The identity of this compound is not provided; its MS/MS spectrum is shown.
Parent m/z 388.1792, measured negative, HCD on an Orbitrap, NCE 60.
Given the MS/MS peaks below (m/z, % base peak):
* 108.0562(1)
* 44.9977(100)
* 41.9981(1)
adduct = [M+HCOO]-
neutral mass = 343.1808
formula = C18H22FN5O
groups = urea; benzene ring; piperidine; aryl fluoride
smiles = Cc1ccc(N2CCCC(NC(=O)NCc3cccc(F)c3)C2)nn1
